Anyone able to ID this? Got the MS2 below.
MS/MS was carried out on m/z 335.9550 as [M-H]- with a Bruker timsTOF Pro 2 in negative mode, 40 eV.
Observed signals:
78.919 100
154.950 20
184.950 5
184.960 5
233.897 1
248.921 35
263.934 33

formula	C10H12BrNO5S
smiles	COc1ccc(S(=O)(=O)NC(C)C(=O)O)cc1Br
name	(2R)-2-(3-bromo-4-methoxybenzenesulfonamido)propanoic acid
